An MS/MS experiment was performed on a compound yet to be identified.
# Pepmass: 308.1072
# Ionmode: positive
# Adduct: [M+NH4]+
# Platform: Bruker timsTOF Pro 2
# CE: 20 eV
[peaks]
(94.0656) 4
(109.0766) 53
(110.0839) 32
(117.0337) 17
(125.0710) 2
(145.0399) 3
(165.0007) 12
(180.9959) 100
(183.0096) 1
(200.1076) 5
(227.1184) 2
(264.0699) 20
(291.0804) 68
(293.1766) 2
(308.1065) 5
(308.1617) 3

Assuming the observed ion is [M+NH4]+, M is 308.1072 - 18.0338 = 290.0734 Da.
Exam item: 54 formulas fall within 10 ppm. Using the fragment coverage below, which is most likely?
C14H12ClFN4 -0.3 ppm, 95%
C14H14N2O3S +3.0 ppm, 99%
C12H16F2N2S2 +3.7 ppm, 86%
C9H15ClN6OS +5.9 ppm, 91%
C8H15N6O2PS +6.5 ppm, 99%
Fragment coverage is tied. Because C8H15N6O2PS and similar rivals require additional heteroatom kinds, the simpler C14H14N2O3S is chosen (+3.0 ppm; RDBE 9).
Annotated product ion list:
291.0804 C14H15N2O3S+, loss of ammonia from the adduct (H3N)
264.0699 C13H14NO3S+, loss of CH4N2
180.9959 C8H5O3S+, loss of C6H13N3
110.0839 C6H10N2+, loss of C8H8NO3S
109.0766 C6H9N2+, loss of C8H9NO3S
Q: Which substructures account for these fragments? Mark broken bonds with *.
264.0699 *C1(NS(=O)(=O)c2cccc3ccoc23)CC1(C)C
180.9959 *S(=O)(=O)c1cccc2ccoc12
110.0839 *NC1(C#N)CC1(C)C
109.0766 *NC1(C#N)CC1(C)C
Result: N-(1-cyano-2,2-dimethylcyclopropyl)-1-benzofuran-7-sulfonamide | C14H14N2O3S | CC1(C)CC1(C#N)NS(=O)(=O)c1cccc2ccoc12
